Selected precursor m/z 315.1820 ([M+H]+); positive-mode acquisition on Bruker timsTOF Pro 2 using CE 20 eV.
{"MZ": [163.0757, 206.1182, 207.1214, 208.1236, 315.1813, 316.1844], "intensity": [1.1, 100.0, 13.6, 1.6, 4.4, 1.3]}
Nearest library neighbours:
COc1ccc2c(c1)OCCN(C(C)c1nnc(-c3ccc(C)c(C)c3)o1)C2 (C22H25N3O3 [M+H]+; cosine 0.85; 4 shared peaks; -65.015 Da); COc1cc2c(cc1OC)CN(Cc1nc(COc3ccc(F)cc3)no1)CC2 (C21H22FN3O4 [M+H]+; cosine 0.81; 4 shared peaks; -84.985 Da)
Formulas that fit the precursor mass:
C17H22N4O2 (+1.4 ppm), C12H25F3N4S (-1.5 ppm), C12H22F4N4O (+5.6 ppm), C13H18N10 (+10.0 ppm); 28 CHNOPSFCl formulas within 10 ppm
Molecular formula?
C17H22N4O2
Which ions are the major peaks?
206.1182 C12H16NO2+
Sum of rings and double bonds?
9
What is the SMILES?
CC(C)c1ccc(O)c(C(=O)NCCn2cnnc2C2CC2)c1
